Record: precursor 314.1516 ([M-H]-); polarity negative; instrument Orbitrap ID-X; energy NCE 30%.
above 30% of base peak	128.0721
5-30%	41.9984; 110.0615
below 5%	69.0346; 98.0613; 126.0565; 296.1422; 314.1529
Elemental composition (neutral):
C17H21N3O3
Output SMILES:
COc1ccc2ccc(NCC3(C(N)=O)CCOCC3)nc2c1
